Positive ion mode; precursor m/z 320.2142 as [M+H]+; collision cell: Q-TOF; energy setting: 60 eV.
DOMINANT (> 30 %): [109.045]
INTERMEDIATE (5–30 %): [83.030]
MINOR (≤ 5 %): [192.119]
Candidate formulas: C18H26FN3O (+2.9 ppm), C15H30FN3OS (-7.6 ppm), C13H29N5O2S (+8.5 ppm); 14 CHNOPSFCl formulas within 10 ppm. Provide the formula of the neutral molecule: C18H26FN3O. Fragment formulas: 109.045 C7H6F+. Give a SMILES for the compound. c1(F)ccc(CN2CCCCC2C(=O)N2CCC(N)CC2)cc1.
